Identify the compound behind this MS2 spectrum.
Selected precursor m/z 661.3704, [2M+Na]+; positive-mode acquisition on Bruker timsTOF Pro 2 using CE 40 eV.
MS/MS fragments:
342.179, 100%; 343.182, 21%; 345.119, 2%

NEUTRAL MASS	319.1896
PRECURSOR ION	C34H50N6NaO6+
FRAGMENTS	342.179 C17H25N3NaO3+
FORMULA	C17H25N3O3
RDBE	7
SMILES	CC(C)NC(=O)c1cccc(CNC(=O)N2CCOC(C)C2)c1
